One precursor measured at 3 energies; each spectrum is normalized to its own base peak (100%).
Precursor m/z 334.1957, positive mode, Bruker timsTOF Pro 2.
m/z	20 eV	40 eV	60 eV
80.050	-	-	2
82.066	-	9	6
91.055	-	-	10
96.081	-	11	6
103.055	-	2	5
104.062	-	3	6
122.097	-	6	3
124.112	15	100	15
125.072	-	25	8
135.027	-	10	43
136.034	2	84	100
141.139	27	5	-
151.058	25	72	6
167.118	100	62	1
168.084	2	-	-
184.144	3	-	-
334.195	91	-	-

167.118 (C9H15N2O+) is most intense at low collision energy but is overtaken by 136.034 (C8H8S+) at high collision energy.
- How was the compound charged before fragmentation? [M+H]+
- Based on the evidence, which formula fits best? C18H27N3OS
- Identity: 3-[(1R)-1-[2-(methylsulfanyl)phenyl]ethyl]-1-[1-(prop-2-en-1-yl)piperidin-4-yl]urea
- Putative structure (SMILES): N(C(=O)NC(C)c1ccccc1SC)C1CCN(CC=C)CC1
